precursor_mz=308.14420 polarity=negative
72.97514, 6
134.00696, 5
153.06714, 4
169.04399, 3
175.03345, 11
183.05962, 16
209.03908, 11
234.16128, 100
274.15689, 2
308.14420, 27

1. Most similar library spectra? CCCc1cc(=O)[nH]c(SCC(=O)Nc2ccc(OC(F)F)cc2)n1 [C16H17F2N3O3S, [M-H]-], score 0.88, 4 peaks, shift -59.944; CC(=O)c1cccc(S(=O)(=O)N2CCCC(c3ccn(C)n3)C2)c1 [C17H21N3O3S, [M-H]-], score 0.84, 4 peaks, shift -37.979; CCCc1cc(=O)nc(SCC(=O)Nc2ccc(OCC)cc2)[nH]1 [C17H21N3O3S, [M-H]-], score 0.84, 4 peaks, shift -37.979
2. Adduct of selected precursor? [M-H]-
3. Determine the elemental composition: C15H23N3O2S
4. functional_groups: amide, thioether, pyrimidine
5. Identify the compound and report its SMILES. CCc1c(C)[nH]c(SCC(=O)NC2CCCCC2)nc1=O
6. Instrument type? Orbitrap ID-X
7. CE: 30% (normalized)
